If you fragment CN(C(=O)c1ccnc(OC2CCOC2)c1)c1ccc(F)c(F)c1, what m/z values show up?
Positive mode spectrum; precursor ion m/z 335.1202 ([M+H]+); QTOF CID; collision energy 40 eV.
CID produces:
71.0491 7
94.0289 6
95.0367 29
122.0240 13
124.0393 5
126.0555 2
142.0469 18
170.0414 9
219.0730 8
220.0575 9
223.0674 2
237.0843 14
247.0679 24
265.0788 100
305.1103 2
Collision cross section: 174.8
